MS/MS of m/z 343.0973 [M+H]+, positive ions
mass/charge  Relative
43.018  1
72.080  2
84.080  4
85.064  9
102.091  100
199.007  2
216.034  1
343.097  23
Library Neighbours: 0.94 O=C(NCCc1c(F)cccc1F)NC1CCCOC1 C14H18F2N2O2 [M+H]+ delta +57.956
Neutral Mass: 342.0902
Candidate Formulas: C15H14N6O2S (+0.4 ppm), C16H20Cl2N2O2 (-0.5 ppm), C15H11F5N4 (-1.1 ppm), C12H20F6S2 (-3.0 ppm), C12H20F2N2O3S2 (+4.9 ppm); 52 CHNOPSFCl formulas within 5 ppm
Formula: C16H20Cl2N2O2
Precursor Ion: C16H21Cl2N2O2+
Smiles: CC1OCCC1NC(=O)NC1CC(c2ccc(Cl)c(Cl)c2)C1
Instrument: Orbitrap ID-X
Collision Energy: 20% (normalized)
